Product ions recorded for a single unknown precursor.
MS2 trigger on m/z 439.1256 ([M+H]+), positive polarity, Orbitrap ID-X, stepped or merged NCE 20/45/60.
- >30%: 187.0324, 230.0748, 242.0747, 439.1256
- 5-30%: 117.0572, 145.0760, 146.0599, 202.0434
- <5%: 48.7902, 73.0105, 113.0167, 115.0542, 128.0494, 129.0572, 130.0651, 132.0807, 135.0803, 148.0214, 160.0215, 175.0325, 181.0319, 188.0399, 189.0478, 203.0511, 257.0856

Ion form [M+H]+; neutral M computed as 439.1256 - 1.0073 = 438.1183.
Elemental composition C22H22N4O2S2 (-0.2 ppm, RDBE 14), picked from 139 formulas within 5 ppm.
Fragment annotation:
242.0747 C13H12N3S+, loss of C9H11NO2S
230.0748 C12H12N3S+, loss of C10H11NO2S
202.0434 C10H8N3S+, loss of C12H15NO2S
181.0319 C9H9O2S+, loss of C13H14N4S
Identity: N-({2-ETHYL-6-PHENYLIMIDAZO[2,1-B][1,3,4]THIADIAZOL-5-YL}METHYL)-2,3-DIHYDRO-1H-INDENE-5-SULFONAMIDE, C22H22N4O2S2, structure CCc1nn2c(CNS(=O)(=O)c3ccc4c(c3)CCC4)c(-c3ccccc3)nc2s1.
